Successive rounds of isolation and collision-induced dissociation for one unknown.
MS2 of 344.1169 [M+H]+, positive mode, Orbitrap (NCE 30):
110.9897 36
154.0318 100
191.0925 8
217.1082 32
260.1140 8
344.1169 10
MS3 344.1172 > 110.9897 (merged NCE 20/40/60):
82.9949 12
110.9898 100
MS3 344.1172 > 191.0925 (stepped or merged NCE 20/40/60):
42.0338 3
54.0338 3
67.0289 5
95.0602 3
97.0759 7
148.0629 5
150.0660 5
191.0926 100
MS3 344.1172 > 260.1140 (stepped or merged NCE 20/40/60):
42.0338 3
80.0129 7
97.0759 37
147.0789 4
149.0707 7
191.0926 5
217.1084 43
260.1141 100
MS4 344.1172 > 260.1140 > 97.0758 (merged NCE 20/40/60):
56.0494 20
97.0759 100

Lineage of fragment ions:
C16H18N5O2S+ -(C11H15N5O)-> C5H3OS+
C16H18N5O2S+ -(C7H7NOS)-> C9H11N4O+
C16H18N5O2S+ -(C4H4S)-> C12H14N5O2+ -(C7H5N3O2)-> C5H9N2+
Formula: C16H17N5O2S
Smiles: Cc1cc(C)n(-c2ccc(=O)n(CCNC(=O)c3cccs3)n2)n1
